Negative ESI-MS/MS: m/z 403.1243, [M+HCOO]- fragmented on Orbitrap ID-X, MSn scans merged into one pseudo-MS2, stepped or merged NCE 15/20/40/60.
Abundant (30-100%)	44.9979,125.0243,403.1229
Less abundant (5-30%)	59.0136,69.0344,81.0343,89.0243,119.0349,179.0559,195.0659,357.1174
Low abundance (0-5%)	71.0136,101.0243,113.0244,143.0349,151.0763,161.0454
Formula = C16H22O9
Smiles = C=CC1C(OC2OC(CO)C(O)C(O)C2O)OC=C2C(=O)OCCC21
Name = Sweroside
